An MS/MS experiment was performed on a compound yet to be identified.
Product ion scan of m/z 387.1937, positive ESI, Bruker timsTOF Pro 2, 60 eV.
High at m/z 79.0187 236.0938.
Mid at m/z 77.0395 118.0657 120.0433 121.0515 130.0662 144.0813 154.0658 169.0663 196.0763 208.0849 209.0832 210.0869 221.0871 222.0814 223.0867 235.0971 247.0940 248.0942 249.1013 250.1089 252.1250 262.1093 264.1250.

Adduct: [M+H]+
Fragments: 236.0938 C13H10N5+; 223.0867 C14H11N2O+; 79.0187 C5H3O+
Diagnostic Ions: 77.0395 = phenyl
Formula: C22H22N6O
Smiles: C1CC(C#CC(=O)NCCC2CN(c3ncnc4[nH]ncc34)c3ccccc32)C1
